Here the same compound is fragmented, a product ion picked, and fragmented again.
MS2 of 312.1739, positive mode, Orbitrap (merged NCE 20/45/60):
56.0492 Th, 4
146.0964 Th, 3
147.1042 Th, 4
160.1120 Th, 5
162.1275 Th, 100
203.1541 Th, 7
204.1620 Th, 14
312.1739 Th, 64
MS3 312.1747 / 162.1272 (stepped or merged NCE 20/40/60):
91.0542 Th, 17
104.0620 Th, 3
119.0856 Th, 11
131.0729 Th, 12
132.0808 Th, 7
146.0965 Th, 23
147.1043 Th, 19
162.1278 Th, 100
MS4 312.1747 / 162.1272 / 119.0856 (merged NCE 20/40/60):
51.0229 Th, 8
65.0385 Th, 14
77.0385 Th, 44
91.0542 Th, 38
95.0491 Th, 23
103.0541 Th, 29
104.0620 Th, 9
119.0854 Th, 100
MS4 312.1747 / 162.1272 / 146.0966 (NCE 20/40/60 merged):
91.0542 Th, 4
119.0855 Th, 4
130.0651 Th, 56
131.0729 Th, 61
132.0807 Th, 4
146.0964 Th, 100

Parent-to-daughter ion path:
C15H26N3O2S+, minus C4H10N2O2S gives C11H16N+, minus C2H5N gives C9H11+
C15H26N3O2S+, minus C4H10N2O2S gives C11H16N+, minus CH4 gives C10H12N+
ADDUCT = [M+H]+
FORMULA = C15H25N3O2S
NAME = 4-mesityl-N,N-dimethyl-1-piperazinesulfonamide
SMILES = Cc1cc(C)c(N2CCN(S(=O)(=O)N(C)C)CC2)c(C)c1
